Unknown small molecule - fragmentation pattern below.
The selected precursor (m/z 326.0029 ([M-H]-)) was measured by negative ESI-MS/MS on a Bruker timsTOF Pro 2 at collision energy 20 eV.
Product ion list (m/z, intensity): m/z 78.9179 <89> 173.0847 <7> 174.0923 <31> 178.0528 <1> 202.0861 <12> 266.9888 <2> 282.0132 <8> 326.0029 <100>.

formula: C13H14BrNO4
name: 1-{[(3-bromo-4-methoxyphenyl)methyl]carbamoyl}cyclopropane-1-carboxylic acid
smiles: COc1ccc(CNC(=O)C2(C(=O)O)CC2)cc1Br
